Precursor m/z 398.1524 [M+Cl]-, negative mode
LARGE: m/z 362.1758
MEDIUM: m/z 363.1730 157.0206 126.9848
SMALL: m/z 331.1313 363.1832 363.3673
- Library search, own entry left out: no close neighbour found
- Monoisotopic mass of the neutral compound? 363.1826
- Formula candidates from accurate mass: C10H28Cl2FN9 (+0.3 ppm), C18H26ClN5O (+1.1 ppm), C15H27ClFN5O2 (-2.0 ppm), C16H22FN7O2 (+3.0 ppm); 50 CHNOPSFCl formulas within 10 ppm
- Write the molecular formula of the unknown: C18H26ClN5O
- Assign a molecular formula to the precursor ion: C18H26Cl2N5O-
- Determine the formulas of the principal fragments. 362.1758 C18H25ClN5O-, 331.1313 C17H20ClN4O-
- Structural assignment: CCN1CCCC(CN(C)C(=O)c2cc(Cl)c[nH]2)C1c1cnn(C)c1
- Instrument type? Bruker timsTOF Pro 2
- Which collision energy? stepped 20/40/60 eV
- Collision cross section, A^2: 194.9
